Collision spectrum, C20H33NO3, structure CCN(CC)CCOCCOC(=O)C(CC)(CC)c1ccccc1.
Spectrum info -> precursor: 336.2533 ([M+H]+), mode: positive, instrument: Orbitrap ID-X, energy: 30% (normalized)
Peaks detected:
> 30 %: [100.112 [C6H14N+]]
5–30 %: [105.069 [C8H9+], 219.138 [C14H19O2+], 336.253 [C20H34NO3+]]
≤ 5 %: [72.080 [C4H10N+], 91.054 [C7H7+], 147.116 [C11H15+]]
